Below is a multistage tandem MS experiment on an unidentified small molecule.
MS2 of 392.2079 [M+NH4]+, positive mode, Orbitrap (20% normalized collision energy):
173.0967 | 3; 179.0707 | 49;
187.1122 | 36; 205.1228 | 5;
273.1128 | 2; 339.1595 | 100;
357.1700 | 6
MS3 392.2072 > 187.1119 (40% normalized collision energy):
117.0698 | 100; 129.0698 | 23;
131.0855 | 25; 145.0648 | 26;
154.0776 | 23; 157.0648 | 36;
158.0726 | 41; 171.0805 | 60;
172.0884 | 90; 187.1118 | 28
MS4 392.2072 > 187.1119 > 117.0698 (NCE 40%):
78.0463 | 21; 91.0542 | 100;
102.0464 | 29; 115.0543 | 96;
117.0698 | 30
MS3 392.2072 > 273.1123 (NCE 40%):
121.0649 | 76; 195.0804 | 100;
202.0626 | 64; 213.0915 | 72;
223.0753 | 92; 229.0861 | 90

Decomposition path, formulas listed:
C21H30NO6+ -(C8H15NO5)-> C13H15O+ -(C4H6O)-> C9H9+
C21H30NO6+ -(C5H13NO2)-> C16H17O4+
FORMULA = C21H26O6
CLASS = Phenylpropanoids and polyketides / Stilbenes
SMILES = C(Oc1ccc(CCc2cc(OC)c3c(c2)OCO3)cc1)C(O)C(C)(C)O
